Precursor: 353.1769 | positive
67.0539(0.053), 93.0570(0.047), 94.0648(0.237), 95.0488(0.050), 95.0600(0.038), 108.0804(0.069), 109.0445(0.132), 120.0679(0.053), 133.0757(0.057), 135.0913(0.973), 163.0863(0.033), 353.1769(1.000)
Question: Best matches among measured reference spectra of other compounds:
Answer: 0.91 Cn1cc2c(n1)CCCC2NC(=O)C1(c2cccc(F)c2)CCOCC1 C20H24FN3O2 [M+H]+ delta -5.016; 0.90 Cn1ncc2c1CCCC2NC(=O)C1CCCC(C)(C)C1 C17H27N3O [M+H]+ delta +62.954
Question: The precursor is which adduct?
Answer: [M+H]+
Question: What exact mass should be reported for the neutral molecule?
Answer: 352.1699
Question: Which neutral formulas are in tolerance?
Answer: C10H19F3N10O (+0.2 ppm), C16H26F2O6 (-0.3 ppm), C20H21FN4O (-0.9 ppm), C9H23F3N6O5 (+4.0 ppm); 26 CHNOPSFCl formulas within 5 ppm
Question: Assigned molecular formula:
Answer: C20H21FN4O
Question: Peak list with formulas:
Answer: 163.0863 C9H11N2O+, 135.0913 C8H11N2+, 133.0757 C8H9N2+, 120.0679 C7H8N2+, 109.0445 C7H6F+, 108.0804 C7H10N+, 95.0600 C5H7N2+, 94.0648 C6H8N+
Question: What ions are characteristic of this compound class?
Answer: 109.0445 = fluorobenzyl
Question: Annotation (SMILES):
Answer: Cc1ccc(F)cc1C1(c2noc(C3CCc4cnn(C)c4C3)n2)CC1
Question: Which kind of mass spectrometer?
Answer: Orbitrap ID-X
Question: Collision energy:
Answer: NCE 15/20/45/60 merged
